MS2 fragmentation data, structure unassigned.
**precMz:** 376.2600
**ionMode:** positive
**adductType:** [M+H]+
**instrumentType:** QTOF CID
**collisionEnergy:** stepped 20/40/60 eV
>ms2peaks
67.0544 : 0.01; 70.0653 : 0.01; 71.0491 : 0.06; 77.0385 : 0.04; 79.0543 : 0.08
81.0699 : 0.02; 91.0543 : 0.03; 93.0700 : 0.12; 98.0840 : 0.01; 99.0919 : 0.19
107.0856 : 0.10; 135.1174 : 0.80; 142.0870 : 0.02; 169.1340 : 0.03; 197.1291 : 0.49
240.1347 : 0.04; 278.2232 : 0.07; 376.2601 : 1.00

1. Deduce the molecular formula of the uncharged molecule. C21H33N3O3
2. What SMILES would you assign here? O=C(CN1CCN(C(=O)C2CCCO2)CC1)NC12CC3CC(CC(C3)C1)C2
